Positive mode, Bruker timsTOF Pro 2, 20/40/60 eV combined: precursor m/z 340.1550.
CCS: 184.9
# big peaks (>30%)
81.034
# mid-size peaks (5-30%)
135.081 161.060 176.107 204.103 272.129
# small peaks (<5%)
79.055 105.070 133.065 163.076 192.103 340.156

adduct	[M+H]+
formula	C20H21NO4
fragments	272.129 C16H18NO3+, 204.103 C12H14NO2+, 176.107 C11H14NO+, 163.076 C10H11O2+, 161.060 C10H9O2+, 135.081 C9H11O+, 105.070 C8H9+, 81.034 C5H5O+
smiles	CCc1ccc(OCC(=O)N(Cc2ccco2)Cc2ccco2)cc1
